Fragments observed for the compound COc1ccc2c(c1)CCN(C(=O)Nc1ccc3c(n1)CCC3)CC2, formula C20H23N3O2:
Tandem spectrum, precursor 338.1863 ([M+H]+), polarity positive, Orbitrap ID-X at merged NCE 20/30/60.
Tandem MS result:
161.0709 <1.00>
338.1864 <0.77>
178.1227 <0.44>
136.0756 <0.44>
149.0960 <0.23>
91.0540 <0.08>
119.0853 <0.04>
146.0725 <0.03>
